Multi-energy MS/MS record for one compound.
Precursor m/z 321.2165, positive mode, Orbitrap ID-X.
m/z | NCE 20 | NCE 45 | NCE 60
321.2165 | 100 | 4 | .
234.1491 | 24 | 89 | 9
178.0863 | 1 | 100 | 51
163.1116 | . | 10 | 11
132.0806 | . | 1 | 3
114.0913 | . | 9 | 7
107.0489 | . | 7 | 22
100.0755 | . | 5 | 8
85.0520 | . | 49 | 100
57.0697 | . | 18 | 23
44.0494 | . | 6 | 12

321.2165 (C18H29N2O3+) dominates at low energy and 85.0520 (C4H7NO+) at high energy.
Fragmented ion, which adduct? [M+H]+
Determine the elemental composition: C18H28N2O3
Enter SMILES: CC(C)(C)c1ccc(OCC(=O)NCCN2CCOCC2)cc1
